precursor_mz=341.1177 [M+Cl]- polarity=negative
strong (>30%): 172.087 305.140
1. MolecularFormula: C18H18N4O
2. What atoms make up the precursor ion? C18H18ClN4O-
3. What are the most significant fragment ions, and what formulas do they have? 305.140 C18H17N4O-, 172.087 C10H10N3-
4. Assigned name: N-(4-methylphenyl)-N'-(3-methyl-1-phenyl-1H-pyrazol-5-yl)urea
5. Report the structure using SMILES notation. Cc1ccc(NC(=O)Nc2cc(C)nn2-c2ccccc2)cc1
6. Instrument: Orbitrap ID-X
7. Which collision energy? NCE 20%
